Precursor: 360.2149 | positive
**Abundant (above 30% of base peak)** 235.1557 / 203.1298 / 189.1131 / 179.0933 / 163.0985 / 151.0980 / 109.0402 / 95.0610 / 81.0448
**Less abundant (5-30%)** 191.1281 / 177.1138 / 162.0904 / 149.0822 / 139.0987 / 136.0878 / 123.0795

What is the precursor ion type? [M+H]+
What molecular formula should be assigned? C17H25N7O2
Formula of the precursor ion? C17H26N7O2+
Structure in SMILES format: COC1CC(CNC(=O)Cn2ccnc2)N(c2cc(N(C)C)ncn2)C1
Can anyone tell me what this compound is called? N-{[(2R,4R)-1-[6-(dimethylamino)pyrimidin-4-yl]-4-methoxypyrrolidin-2-yl]methyl}-2-(1H-imidazol-1-yl)acetamide
MS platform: Bruker timsTOF Pro 2
Energy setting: 60 eV
CCS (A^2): 189.3
